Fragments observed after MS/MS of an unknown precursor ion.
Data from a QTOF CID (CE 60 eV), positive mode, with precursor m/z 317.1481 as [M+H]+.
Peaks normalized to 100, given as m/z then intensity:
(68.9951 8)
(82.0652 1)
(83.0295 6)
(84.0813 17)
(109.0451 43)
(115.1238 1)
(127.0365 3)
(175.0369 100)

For [M+H]+ the neutral molecule weighs 317.1481 - 1.0073 = 316.1408.
The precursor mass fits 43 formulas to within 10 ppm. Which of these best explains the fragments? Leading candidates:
C8H19F3N8S +0.9 ppm, 74%
C15H19F3N2O2 +3.0 ppm, 100%
C18H18F2N2O +6.7 ppm, 96%
C14H21FN2O5 -8.3 ppm, 96%
C10H17F5N6 -8.4 ppm, 74%
Evidence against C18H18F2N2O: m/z 68.9951 is matched only by CF3+ from C15H19F3N2O2.
The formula C15H19F3N2O2 best accounts for the observed fragments, at +3.0 ppm and RDBE 6.
Explained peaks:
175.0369 C8H6F3O+, loss of C7H14N2O
84.0813 C5H10N+, loss of C10H10F3NO2
68.9951 CF3+, loss of C14H20N2O2
Bond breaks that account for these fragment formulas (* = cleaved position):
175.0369 *Cc1ccc(OC(F)(F)F)cc1
68.9951 *C(F)(F)F
With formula C15H19F3N2O2, the structure that explains the spectrum is CNCC1CCN(C(=O)Cc2ccc(OC(F)(F)F)cc2)C1.
